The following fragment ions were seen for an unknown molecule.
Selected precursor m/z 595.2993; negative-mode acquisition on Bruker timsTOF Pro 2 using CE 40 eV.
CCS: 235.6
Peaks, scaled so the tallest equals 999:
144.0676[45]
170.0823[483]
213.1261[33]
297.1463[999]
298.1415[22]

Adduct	[2M-H]-
Formula	C14H22N2O5
Groups	carboxylic acid; amide; lactam; morpholine
Smiles	O=C(O)CC1CN(C(=O)CN2CCCCCC2=O)CCO1
